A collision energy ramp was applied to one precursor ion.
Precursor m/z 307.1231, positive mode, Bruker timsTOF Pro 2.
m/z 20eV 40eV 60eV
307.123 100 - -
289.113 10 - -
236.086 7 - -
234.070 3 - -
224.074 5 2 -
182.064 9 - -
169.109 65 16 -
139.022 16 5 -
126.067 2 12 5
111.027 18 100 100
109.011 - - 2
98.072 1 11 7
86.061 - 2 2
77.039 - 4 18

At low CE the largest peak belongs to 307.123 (C14H19N4O2S+); by high CE, 111.027 (C6H7S+) is largest.
Q: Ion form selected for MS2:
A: [M+H]+
Q: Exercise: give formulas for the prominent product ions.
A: 289.113 C14H17N4OS+; 169.109 C7H13N4O+; 139.022 C7H7OS+; 126.067 C5H8N3O+; 111.027 C6H7S+; 98.072 C4H8N3+
Q: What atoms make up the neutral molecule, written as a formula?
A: C14H18N4O2S
Q: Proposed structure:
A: Cc1n[nH]c(C2CN(C(=O)C(C)c3cccs3)CCO2)n1
Q: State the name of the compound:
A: 1-[2-(3-methyl-1H-1,2,4-triazol-5-yl)morpholin-4-yl]-2-(thiophen-2-yl)propan-1-one
